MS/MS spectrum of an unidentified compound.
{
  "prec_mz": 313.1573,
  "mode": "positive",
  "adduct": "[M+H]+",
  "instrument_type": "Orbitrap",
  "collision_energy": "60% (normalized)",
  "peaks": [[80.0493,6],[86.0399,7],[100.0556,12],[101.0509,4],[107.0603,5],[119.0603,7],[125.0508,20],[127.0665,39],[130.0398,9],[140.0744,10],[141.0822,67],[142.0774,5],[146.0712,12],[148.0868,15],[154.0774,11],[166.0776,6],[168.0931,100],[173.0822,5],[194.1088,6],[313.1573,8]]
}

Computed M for [M+H]+: 313.1573 - 1.0073 = 312.1500
Q: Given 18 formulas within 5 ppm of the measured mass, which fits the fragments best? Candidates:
C16H17FN6 +0.5 ppm, 100%
C8H21FN8O2S +2.6 ppm, 45%
C13H18F2N6O -3.2 ppm, 100%
C23H20O -4.5 ppm, 37%
C15H21FN2O4 +4.8 ppm, 53%
Coverage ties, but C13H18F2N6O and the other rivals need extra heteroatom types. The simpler C16H17FN6 is right (+0.5 ppm; RDBE 11).
Reading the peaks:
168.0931 C8H11FN3+, loss of C8H7N3
154.0774 C7H9FN3+, loss of C9H9N3
148.0868 C8H10N3+, loss of C8H8FN3
146.0712 C8H8N3+, loss of C8H10FN3
130.0398 C7H4N3+, loss of C9H14FN3
127.0665 C6H8FN2+, loss of C10H10N4
125.0508 C6H6FN2+, loss of C10H12N4
119.0603 C7H7N2+, loss of C9H11FN4
80.0493 C5H6N+, loss of C11H12FN5
Interpreted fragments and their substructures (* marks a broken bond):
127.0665 *c1nc(C)nc(C)c1F
125.0508 *c1nc(C)nc(C)c1F
80.0493 *c1ccc(*)nc1
So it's Cc1nc(C)c(F)c(N2CCN(c3ccc(C#N)nc3)CC2)n1, which fits C16H17FN6.
